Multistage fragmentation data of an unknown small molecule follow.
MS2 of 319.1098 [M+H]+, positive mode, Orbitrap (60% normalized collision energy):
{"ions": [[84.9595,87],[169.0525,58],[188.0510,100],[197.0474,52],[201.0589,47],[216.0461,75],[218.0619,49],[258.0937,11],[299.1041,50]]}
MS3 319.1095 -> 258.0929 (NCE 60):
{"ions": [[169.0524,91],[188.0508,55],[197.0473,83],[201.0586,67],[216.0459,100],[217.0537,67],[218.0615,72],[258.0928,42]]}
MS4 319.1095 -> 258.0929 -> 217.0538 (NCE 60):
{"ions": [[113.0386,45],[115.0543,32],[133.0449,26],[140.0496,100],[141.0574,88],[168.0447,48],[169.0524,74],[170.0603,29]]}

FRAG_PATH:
C16H16FN2O4+ -(CH3NO2)-> C15H13FNO2+ -(C3H5)-> C12H8FNO2+
{"formula": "C16H15FN2O4", "smiles": "CC1COc2c(C3(N)CC3)c(F)cc3c(=O)c(C(=O)O)cn1c23", "name": "Pazufloxacin"}
